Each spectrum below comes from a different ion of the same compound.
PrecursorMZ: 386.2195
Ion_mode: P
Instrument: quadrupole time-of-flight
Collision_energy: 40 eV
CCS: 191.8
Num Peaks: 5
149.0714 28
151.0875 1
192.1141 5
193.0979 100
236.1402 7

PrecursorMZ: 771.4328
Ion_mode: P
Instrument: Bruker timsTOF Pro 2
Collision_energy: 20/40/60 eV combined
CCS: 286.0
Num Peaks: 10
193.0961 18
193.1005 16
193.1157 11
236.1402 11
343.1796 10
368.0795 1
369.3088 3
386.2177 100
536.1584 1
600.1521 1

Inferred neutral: 385.2122 from 386.2195 as [M+H]+; 385.2128 from 771.4328 as [2M+H]+
Question: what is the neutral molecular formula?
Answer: C20H27N5O3
Question: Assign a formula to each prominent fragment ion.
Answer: from the [2M+H]+ precursor, 386.2177 C20H28N5O3+, 236.1402 C12H18N3O2+, 193.0961 C10H13N2O2+
Question: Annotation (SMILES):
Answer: C1CN(C(=O)c2nn(C)c3c2CC(C)OC3C)CCN1c1ccc(OC)cn1
